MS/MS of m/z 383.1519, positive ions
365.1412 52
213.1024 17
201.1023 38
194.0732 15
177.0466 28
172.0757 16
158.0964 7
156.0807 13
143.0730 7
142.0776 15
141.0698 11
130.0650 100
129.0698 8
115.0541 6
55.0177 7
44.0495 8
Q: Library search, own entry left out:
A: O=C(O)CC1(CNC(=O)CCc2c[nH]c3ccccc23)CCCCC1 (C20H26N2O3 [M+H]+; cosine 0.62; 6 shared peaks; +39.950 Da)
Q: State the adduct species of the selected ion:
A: [M+H]+
Q: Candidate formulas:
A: C13H19FN10OS (-0.5 ppm), C22H23ClN2O2 (-0.5 ppm), C15H20ClFN8O (+3.6 ppm); 58 CHNOPSFCl formulas within 5 ppm
Q: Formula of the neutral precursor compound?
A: C22H23ClN2O2
Q: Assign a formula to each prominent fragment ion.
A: 365.1412 C22H22ClN2O+; 213.1024 C13H13N2O+; 201.1023 C12H13N2O+; 194.0732 C11H13ClN+; 177.0466 C11H10Cl+; 172.0757 C11H10NO+; 142.0776 C11H10+; 130.0650 C9H8N+
Q: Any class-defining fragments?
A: 130.0650 = indolylmethyl (quinolinium)
Q: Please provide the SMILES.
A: O=C(CCc1c[nH]c2ccccc12)N1CCC(O)(c2ccc(Cl)cc2)CC1
Q: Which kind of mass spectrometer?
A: Orbitrap ID-X, MSn scans merged into one pseudo-MS2
Q: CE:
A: NCE 15/20/40/60 merged
